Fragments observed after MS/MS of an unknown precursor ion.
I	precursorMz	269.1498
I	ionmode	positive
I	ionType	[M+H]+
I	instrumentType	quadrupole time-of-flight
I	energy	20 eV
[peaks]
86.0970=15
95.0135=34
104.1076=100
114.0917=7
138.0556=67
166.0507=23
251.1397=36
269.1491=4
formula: C13H20N2O4
smiles: CCCN(CCO)C(=O)C(C)NC(=O)c1ccoc1
